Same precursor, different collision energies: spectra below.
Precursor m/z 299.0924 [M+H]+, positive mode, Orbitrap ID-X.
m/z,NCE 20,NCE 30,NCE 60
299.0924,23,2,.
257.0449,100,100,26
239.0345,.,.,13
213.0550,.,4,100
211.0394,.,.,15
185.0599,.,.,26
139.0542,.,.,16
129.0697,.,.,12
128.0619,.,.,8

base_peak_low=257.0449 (C14H9O5+); base_peak_high=213.0550 (C13H9O3+)
{"formula": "C17H14O5", "smiles": "CC(C)Oc1ccc2c(=O)c3cc(C(=O)O)ccc3oc2c1"}
